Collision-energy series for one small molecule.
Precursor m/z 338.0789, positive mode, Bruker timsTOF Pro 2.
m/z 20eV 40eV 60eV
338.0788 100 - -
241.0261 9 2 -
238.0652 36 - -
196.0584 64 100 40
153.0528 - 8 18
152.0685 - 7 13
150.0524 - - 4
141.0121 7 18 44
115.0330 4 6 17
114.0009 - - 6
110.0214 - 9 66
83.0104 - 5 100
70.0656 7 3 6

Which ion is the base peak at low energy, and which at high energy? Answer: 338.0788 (C12H15F3N3O3S+) and 83.0104 (C2H2F3+), respectively.
ADDUCT	[M+H]+
FRAGMENTS	196.0584 C7H9F3NO2+; 152.0685 C6H9F3N+; 141.0121 C5H5N2OS+; 115.0330 C4H7N2S+; 110.0214 C3H3F3N+; 83.0104 C2H2F3+
FORMULA	C12H14F3N3O3S
SMILES	Cc1csc(NC(=O)C2CCCN2C(=O)OCC(F)(F)F)n1
NAME	2,2,2-trifluoroethyl 2-[(4-methyl-1,3-thiazol-2-yl)carbamoyl]pyrrolidine-1-carboxylate
